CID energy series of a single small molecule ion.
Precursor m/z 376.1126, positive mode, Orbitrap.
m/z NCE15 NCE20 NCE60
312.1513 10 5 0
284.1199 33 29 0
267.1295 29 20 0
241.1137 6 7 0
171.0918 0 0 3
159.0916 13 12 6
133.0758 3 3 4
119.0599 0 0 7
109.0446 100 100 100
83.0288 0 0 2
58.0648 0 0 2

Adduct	[M+H]+
Fragments	284.1199 C16H15FN3O+; 159.0916 C10H11N2+; 109.0446 C7H6F+
Formula	C18H18FN3O3S
Smiles	O=C(CN1c2ccccc2N(C2CC2)S1(=O)=O)NCc1ccc(F)cc1
